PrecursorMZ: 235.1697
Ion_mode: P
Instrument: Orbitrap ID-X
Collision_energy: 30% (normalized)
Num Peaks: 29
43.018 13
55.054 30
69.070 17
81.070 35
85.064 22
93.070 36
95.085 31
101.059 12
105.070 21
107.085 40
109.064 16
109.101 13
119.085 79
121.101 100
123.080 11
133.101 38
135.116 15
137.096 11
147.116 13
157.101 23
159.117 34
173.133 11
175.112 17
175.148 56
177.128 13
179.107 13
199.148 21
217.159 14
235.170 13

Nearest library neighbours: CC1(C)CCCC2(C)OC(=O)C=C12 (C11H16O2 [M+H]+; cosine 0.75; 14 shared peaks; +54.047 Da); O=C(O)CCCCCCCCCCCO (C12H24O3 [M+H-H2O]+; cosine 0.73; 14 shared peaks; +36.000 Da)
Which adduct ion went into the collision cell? [M+H-H2O]+
So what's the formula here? C15H24O3
Rings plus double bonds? 4
To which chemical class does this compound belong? Fatty Acyls / Fatty acids and conjugates
Annotation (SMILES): O=C(O)CCC(C=CC(=C)CCC(C)=O)C(C)C
